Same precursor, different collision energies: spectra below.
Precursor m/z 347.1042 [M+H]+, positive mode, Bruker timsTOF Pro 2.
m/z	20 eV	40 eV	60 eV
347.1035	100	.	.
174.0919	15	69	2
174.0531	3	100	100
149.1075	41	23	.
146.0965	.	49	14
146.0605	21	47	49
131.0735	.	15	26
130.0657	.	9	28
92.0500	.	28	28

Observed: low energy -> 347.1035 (C15H18F3N2O2S+) base peak; high energy -> 174.0531 (C8H7F3N+) base peak.
- Annotate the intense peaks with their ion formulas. 174.0531 C8H7F3N+; 146.0605 C9H8NO+; 131.0735 C9H9N+; 130.0657 C9H8N+; 92.0500 C6H6N+
- What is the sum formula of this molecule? C15H17F3N2O2S
- Structure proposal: c1cc(C(F)(F)F)ccc1N1CCC(N2CCS(=O)CC2)C1=O
